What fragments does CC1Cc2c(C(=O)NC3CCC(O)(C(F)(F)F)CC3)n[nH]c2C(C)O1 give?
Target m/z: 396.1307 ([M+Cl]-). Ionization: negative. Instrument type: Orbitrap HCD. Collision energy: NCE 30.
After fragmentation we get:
peak_mz=61.9882, i=18 | peak_mz=151.0878, i=2, ion=C8H11N2O- | peak_mz=290.1513, i=44, ion=C15H20N3O3- | peak_mz=360.1543, i=100, ion=C16H21F3N3O3-
